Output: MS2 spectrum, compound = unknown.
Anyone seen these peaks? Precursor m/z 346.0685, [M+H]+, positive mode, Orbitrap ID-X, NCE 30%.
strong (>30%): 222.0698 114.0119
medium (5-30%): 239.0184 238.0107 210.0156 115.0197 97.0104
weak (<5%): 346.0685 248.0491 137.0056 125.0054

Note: [M+H]+ assumed; M = 346.0685 - 1.0073 = 345.0612 Da.
Candidates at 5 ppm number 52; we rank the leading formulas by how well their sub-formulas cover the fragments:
C11H18F2NO5PS +0.3 ppm, 100%
C13H16FN3O3S2 -1.4 ppm, 100%
C16H15N3O2S2 +1.9 ppm, 100%
C11H10F3N7OS -2.1 ppm, 100%
C15H17ClFNO3S +3.1 ppm, 100%
Rather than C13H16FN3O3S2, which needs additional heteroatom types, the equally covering C16H15N3O2S2 is selected (+1.9 ppm, RDBE 11).
Can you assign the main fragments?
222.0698 C10H12N3OS+, loss of C6H4OS
210.0156 C8H8N3S2+, loss of C8H8O2
115.0197 C3H5N3S+, loss of C13H11O2S
114.0119 C3H4N3S+, loss of C13H12O2S
97.0104 C5H5S+, loss of C11H11N3O2S
Pieces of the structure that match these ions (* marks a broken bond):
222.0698 *Nc1nnc(COc2ccc(C)cc2)s1
115.0197 *Cc1nnc(N*)s1
114.0119 *Cc1nnc(N*)s1
97.0104 *Cc1cccs1
Candidate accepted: Cc1ccc(OCc2nnc(NC(=O)Cc3cccs3)s2)cc1, C16H15N3O2S2.
